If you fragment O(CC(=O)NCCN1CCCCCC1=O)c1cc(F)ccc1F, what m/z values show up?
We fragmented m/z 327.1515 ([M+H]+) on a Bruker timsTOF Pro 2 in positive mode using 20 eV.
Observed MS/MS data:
+++ (>30%) | 139.124, 140.108, 327.152
++ (5-30%) | 214.068, 309.140
Ion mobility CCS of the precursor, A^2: 177.0
